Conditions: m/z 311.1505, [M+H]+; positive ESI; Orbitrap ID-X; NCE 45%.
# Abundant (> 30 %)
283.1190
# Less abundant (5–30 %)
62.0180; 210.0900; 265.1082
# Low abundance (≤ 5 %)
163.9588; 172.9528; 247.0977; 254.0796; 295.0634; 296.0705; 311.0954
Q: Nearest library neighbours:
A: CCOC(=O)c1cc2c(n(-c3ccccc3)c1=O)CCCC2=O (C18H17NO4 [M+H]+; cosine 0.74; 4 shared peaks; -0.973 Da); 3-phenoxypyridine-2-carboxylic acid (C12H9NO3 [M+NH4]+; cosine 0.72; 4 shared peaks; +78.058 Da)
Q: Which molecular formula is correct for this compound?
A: C17H18N4O2
Q: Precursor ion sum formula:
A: C17H19N4O2+
Q: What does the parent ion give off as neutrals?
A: C2H4 (ethylene) to 283.1190, C2H6O (ethanol) to 265.1082
Q: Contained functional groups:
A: ester, benzene ring, pyrimidine
Q: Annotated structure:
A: CCCc1c(C(=O)OCC)cnc2nc(-c3ccccc3)nn12
